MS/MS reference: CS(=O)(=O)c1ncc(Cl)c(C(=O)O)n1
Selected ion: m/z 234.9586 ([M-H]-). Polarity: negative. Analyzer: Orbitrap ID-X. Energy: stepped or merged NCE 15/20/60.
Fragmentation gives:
[190.968, 100] C5H4ClN2O2S- | [78.985, 35] CH3O2S- | [63.962, 27] O2S- | [234.958, 3] C6H4ClN2O4S-
